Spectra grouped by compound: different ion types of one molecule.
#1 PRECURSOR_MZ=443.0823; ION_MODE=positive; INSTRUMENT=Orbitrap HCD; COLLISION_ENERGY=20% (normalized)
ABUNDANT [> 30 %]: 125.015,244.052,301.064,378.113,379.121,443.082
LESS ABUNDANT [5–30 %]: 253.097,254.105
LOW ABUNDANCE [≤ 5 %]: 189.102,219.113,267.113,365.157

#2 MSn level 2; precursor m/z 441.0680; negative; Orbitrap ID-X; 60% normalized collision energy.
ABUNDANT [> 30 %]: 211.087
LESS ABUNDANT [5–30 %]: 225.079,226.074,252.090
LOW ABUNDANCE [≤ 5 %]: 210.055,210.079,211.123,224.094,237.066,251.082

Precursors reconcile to 442.0750 from 443.0823 as [M+H]+, 442.0753 from 441.0680 as [M-H]-.
Molecular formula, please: C22H19ClN2O4S. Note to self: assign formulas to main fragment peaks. from the [M+H]+ precursor, 301.064 C15H13N2O3S+, 254.105 C15H14N2O2+, 253.097 C15H13N2O2+, 125.015 C7H6Cl+. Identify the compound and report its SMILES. N(c1ccc2c(c1)C(=O)N(C)c1cc(C)ccc1O2)S(=O)(=O)Cc1ccccc1Cl.
